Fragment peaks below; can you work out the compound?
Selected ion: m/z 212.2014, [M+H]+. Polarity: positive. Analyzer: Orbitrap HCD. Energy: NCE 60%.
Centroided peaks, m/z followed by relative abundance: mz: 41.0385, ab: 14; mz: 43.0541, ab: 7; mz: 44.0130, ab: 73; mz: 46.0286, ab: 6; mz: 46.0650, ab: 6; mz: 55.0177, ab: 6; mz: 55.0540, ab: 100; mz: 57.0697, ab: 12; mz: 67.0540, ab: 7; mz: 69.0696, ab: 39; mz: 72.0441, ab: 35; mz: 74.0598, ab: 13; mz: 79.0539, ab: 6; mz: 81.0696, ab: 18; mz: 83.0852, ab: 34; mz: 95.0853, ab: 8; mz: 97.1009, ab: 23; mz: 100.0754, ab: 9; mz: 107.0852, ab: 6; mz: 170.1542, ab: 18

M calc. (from [M+H]+): 212.2014 - 1.0073 = 211.1941 Da
Result: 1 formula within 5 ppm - C13H25NO, +2.4 ppm, RDBE 2.
Fragment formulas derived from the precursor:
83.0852 C6H11+, loss of C7H15NO
72.0441 C3H6NO+, loss of C10H20
69.0696 C5H9+, loss of C8H17NO
55.0540 C4H7+, loss of C9H19NO
44.0130 CH2NO+, loss of C12H24
Cleaved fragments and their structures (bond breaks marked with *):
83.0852 *CCC(*)C(C)C
72.0441 *C(=O)NCC
So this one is Ethyl menthane carboxamide, C13H25NO, with SMILES CCNC(=O)C1CC(C)CCC1C(C)C.
What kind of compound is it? Prenol lipids / Monoterpenoids
